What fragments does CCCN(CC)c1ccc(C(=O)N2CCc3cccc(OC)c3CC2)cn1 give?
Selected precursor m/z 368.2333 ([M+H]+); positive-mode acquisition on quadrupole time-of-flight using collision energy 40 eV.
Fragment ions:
121.040  8 = C6H5N2O+
149.072  100 = C8H9N2O+
151.087  22 = C8H11N2O+
161.096  12 = C11H13O+
162.094  6
163.087  29 = C9H11N2O+
176.108  9 = C11H14NO+
178.098  9 = C9H12N3O+
191.118  30 = C11H15N2O+
193.133  20 = C11H17N2O+
204.102  7 = C12H14NO2+
220.145  14 = C12H18N3O+
324.170  10 = C19H22N3O2+
326.187  51 = C19H24N3O2+
340.202  16 = C20H26N3O2+
368.234  77 = C22H30N3O2+
